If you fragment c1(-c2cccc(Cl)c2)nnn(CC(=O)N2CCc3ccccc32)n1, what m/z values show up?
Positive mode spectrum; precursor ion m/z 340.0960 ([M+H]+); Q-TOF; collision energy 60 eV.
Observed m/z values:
Abundant, > 30 % at m/z 117.058 [C8H7N+], 132.082 [C9H10N+].
Less abundant, 5–30 % at m/z 77.039 [C6H5+], 79.055 [C6H7+], 91.055 [C7H7+], 103.055 [C8H7+], 105.071 [C8H9+], 115.055, 128.050 [C9H6N+], 130.066 [C9H8N+], 131.073 [C9H9N+].
Low abundance, ≤ 5 % at m/z 119.073 [C8H9N+].
